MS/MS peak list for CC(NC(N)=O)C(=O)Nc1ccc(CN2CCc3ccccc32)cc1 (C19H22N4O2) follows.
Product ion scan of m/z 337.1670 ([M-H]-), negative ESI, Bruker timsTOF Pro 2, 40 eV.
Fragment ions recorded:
dominant (over 30%) | 176.095 [C10H12N2O-]
intermediate (5 to 30%) | 113.037 [C4H5N2O2-], 116.051 [C8H6N-], 118.067 [C8H8N-], 132.046 [C8H6NO-], 177.103 [C10H13N2O-]
minor (up to 5%) | 118.063 [C3H8N3O2-], 294.159
CCS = 194.4
